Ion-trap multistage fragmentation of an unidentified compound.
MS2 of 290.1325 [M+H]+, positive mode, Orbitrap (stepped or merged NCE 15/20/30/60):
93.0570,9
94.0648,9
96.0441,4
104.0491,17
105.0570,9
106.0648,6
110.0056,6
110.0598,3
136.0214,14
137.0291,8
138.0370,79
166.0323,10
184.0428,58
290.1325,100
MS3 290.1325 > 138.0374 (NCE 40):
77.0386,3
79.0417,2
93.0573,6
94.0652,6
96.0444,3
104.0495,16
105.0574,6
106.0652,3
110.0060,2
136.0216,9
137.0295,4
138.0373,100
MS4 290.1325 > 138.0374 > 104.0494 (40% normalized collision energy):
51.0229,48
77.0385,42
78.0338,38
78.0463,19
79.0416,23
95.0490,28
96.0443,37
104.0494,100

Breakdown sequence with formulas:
C15H20N3OS+ -(C8H12N2O)-> C7H8NS+ -(H2S)-> C7H6N+
FORMULA: C15H19N3OS
SMILES: S(CC)c1cccnc1C(=O)N1CCC(C)(C#N)CC1
